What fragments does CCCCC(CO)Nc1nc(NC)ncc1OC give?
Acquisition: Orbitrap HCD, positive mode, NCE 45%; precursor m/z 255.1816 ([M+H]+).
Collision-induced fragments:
| m/z | rel. int. |
|---|---|
| 55.0540 | 11 |
| 112.0741 | 3 |
| 139.0612 | 3 |
| 140.0692 | 84 |
| 141.0769 | 4 |
| 155.0926 | 100 |
| 209.1402 | 9 |
| 255.1822 | 16 |
